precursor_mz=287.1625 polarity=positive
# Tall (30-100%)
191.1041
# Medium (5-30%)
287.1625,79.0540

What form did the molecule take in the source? [M+H]+. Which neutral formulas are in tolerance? C16H21F3O (+2.7 ppm), C14H18N6O (+3.5 ppm), C8H20F2N6O3 (-4.4 ppm); 8 CHNOPSFCl formulas within 5 ppm. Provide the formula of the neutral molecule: C14H18N6O. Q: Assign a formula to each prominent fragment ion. 191.1041 C8H11N6+; 79.0540 C6H7+. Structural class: Nucleoside and nucleotide analogues / Cyclopentyl nucleosides. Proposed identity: abacavir. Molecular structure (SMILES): Nc1nc(NC2CC2)c2ncn(C3C=CC(CO)C3)c2n1. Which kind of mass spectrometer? Orbitrap ID-X. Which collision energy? NCE 30.
